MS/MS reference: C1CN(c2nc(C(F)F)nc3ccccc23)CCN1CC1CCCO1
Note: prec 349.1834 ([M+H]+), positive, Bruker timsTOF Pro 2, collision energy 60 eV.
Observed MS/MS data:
248.100;36 [C13H12F2N3+] 222.084;70 [C11H10F2N3+] 220.069;6 [C11H8F2N3+] 208.087;4 [C13H10N3+] 202.078;18 [C11H9FN3+] 201.075;4 198.102;3 [C12H12N3+] 195.073;7 182.072;25 181.070;6 179.042;17 [C9H5F2N2+] 175.068;8 170.075;5 161.051;7 [C9H6FN2+] 155.061;48 [C10H7N2+] 144.068;5 129.045;100 [C8H5N2+] 128.050;8 102.034;10 74.040;8
CCS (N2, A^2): 179.7
